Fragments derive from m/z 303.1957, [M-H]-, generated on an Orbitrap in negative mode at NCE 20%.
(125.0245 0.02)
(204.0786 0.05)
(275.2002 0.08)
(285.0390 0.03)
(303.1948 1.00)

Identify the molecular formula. C19H28O3. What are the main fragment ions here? 275.2002 C18H27O2-, 204.0786 C12H12O3-. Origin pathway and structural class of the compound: Polyketides; Aromatic polyketides. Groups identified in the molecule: aldehyde; phenol; benzene ring; prenyl. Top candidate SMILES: CCCCCCCc1c(O)cc(CC=C(C)C)c(O)c1C=O. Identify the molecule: Flavoglaucin. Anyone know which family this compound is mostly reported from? Trichocomaceae.
